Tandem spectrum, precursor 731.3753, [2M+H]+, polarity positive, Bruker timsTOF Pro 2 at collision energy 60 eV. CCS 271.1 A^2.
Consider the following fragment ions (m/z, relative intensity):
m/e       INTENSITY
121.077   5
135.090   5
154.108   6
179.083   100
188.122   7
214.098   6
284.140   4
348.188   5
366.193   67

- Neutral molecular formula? C20H23N5O2
- What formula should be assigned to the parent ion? C40H47N10O4+
- Fragment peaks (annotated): 366.193 C20H24N5O2+; 284.140 C16H18N3O2+; 214.098 C12H12N3O+; 179.083 C9H11N2O2+; 135.090 C8H11N2+; 121.077 C7H9N2+
- Deduced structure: Cc1cc(C)cc(-c2cc(NC(=O)C3CCOC3c3nccn3C)[nH]n2)c1
- Can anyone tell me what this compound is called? (2R,3R)-N-[3-(3,5-dimethylphenyl)-1H-pyrazol-5-yl]-2-(1-methyl-1H-imidazol-2-yl)oxolane-3-carboxamide
